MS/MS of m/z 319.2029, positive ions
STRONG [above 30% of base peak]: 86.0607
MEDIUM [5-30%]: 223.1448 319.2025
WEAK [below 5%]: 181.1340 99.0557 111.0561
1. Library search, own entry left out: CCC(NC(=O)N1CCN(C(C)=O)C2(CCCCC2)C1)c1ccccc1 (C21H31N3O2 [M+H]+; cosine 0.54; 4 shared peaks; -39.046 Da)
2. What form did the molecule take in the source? [M+H]+
3. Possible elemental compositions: C15H27FN2O4 (+0.4 ppm), C11H26N8OS (+1.9 ppm), C18H26N2O3 (+4.0 ppm), C18H26F4 (-4.5 ppm), C16H28F2N2S (+4.7 ppm); 19 CHNOPSFCl formulas within 10 ppm
4. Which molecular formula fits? C18H26N2O3
5. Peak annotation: 223.1448 C12H19N2O2+, 181.1340 C10H17N2O+, 86.0607 C4H8NO+
6. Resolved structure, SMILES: O1CCN(C(=O)NCCC2=CCCC2)C(c2ccc(CC)o2)C1
7. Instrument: Bruker timsTOF Pro 2
8. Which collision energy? stepped 20/40/60 eV
9. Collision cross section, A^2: 176.7
